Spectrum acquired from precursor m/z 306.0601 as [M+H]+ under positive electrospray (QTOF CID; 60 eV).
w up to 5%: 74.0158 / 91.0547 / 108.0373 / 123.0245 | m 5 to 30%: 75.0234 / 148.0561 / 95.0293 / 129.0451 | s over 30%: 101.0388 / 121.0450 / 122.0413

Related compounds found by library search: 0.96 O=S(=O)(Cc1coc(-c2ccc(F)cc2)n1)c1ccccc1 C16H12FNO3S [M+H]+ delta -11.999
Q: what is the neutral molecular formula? C15H12FNO3S
Determine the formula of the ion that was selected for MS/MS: C15H13FNO3S+
For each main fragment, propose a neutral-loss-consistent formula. 148.0561 C9H7FN+, 95.0293 C6H4F+, 75.0234 C6H3+
Inferred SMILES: Cc1occc1S(=O)Cc1coc(-c2ccc(F)cc2)n1
